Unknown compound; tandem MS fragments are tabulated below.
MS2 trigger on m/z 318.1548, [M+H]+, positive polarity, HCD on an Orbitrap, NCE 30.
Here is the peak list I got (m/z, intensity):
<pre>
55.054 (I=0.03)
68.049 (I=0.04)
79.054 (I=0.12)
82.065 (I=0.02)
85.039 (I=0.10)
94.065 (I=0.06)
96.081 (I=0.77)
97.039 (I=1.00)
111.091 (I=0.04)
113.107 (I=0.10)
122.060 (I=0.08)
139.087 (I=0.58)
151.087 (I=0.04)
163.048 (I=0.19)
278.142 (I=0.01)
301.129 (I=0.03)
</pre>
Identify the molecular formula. C13H18F3N5O. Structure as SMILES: Cn1nc(C(F)(F)F)cc1CNC(=O)N1CC2CCC2(N)C1.
